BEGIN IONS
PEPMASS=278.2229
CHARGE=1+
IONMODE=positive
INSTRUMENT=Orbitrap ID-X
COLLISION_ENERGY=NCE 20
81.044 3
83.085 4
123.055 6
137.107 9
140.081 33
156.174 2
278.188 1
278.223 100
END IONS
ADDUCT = [M+H]+
FORMULA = C16H27N3O
PRECURSOR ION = C16H28N3O+
SMILES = CC1(C)CC(NC(=O)CCc2cn[nH]c2)CC(C)(C)C1
NAME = 3-(1H-PYRAZOL-4-YL)-N-(3,3,5,5-TETRAMETHYLCYCLOHEXYL)PROPANAMIDE
